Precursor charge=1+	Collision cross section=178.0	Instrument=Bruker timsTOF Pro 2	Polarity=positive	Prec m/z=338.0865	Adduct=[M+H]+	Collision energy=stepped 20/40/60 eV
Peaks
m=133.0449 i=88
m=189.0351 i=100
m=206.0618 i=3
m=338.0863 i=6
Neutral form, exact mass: 337.0784. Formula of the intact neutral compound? C16H16FNO4S. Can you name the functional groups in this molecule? amide; sulfone; benzene ring; furan; aryl fluoride. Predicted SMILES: CC1(NC(=O)c2ccc(-c3ccc(F)cc3)o2)CCS(=O)(=O)C1.
